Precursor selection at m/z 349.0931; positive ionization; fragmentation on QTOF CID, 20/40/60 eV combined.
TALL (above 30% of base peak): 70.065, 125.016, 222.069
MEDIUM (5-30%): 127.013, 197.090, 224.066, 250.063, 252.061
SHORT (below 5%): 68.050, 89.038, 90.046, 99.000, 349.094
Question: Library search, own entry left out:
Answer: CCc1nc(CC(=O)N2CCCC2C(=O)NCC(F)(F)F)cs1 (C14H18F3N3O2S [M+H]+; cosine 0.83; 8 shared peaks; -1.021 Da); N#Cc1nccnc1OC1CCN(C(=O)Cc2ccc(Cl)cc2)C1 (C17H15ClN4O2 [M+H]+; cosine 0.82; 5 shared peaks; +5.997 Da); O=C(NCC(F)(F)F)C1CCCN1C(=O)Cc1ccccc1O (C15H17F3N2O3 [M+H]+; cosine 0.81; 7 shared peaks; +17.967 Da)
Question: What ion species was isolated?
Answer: [M+H]+
Question: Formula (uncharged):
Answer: C15H16ClF3N2O2
Question: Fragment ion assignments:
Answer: 250.063 C13H13ClNO2+; 89.038 C7H5+; 70.065 C4H8N+
Question: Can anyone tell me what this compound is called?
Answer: 1-[2-(3-chlorophenyl)acetyl]-N-(2,2,2-trifluoroethyl)pyrrolidine-2-carboxamide
Question: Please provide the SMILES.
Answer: c1c(Cl)cccc1CC(=O)N1CCCC1C(=O)NCC(F)(F)F
